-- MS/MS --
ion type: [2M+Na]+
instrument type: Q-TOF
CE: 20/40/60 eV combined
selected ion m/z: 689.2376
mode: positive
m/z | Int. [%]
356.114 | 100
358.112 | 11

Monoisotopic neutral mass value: 333.1244. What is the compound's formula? C17H20ClN3O2. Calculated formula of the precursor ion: C34H40Cl2N6NaO4+. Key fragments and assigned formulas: 356.114 C17H20ClN3NaO2+.
